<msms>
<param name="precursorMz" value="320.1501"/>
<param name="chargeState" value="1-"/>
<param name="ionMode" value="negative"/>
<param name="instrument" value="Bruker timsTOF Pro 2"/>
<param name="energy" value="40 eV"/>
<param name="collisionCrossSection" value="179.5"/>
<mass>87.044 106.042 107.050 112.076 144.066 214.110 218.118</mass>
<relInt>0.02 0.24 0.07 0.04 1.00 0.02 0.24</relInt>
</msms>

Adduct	[M-H]-
Neutral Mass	321.1576
Formula	C17H23NO5
Fragments	218.118 C13H16NO2-; 144.066 C6H10NO3-; 112.076 C6H10NO-; 107.050 C7H7O-; 106.042 C7H6O-
Smiles	CC(C)(Cc1ccc(O)cc1)C(=O)N1CCOC(C)(C(=O)O)C1
Name	4-[3-(4-hydroxyphenyl)-2,2-dimethylpropanoyl]-2-methylmorpholine-2-carboxylic acid
